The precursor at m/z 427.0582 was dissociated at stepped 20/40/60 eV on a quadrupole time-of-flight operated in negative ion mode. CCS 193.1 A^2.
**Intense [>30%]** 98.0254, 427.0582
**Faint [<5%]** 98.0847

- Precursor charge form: [M-H]-
- What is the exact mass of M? 428.0654
- Write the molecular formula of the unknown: C18H15F3N2O5S
- Which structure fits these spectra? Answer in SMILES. O=C1CCC(=O)N1Cc1ccc(NS(=O)(=O)c2ccccc2OC(F)(F)F)cc1
- Substance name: N-{4-[(2,5-dioxopyrrolidin-1-yl)methyl]phenyl}-2-(trifluoromethoxy)benzene-1-sulfonamide
